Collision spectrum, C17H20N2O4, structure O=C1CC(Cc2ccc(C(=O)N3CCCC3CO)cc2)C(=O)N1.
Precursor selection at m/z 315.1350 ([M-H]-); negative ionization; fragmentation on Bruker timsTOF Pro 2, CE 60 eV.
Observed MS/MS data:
strong (>30%): 187.0645
medium (5-30%): 91.0556 96.0091 98.0245 119.0500 158.0612 160.0778
weak (<5%): 116.0497 117.0689 134.0368 145.0655 148.0743 186.0937 188.1100 216.0657 283.1102
